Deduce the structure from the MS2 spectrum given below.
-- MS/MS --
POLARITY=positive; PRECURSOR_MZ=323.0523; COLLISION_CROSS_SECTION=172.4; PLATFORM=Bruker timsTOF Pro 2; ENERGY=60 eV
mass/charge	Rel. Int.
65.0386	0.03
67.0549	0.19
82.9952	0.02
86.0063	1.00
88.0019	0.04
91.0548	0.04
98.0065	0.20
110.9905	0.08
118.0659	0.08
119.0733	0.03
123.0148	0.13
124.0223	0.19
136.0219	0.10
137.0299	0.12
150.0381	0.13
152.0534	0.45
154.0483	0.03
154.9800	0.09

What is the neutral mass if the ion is [M+H]+? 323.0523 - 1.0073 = 322.0450 Da.
How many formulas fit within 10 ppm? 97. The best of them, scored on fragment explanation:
C14H14N2O3S2 +1.4 ppm, 100%
C11H15FN2O4S2 -2.2 ppm, 100%
C10H10F3N4O3P +2.4 ppm, 100%
C9H9F3N6O2S -3.0 ppm, 100%
Parsimony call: C14H14N2O3S2 (+1.4 ppm, RDBE 9) beats C11H15FN2O4S2, which covers the fragments equally but needs more heteroatom kinds.
Product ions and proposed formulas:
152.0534 C8H10NS+, loss of C6H5NO3S
150.0381 C8H8NS+, loss of C6H7NO3S
124.0223 C6H6NS+, loss of C8H9NO3S
123.0148 C6H5NS+, loss of C8H10NO3S
98.0065 C4H4NS+, loss of C10H11NO3S
86.0063 C3H4NS+, loss of C11H11NO3S
67.0549 C5H7+, loss of C9H8N2O3S2
The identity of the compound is O=C(O)c1ccc(C(=O)NC2(c3nccs3)CCCC2)s1, formula C14H14N2O3S2.
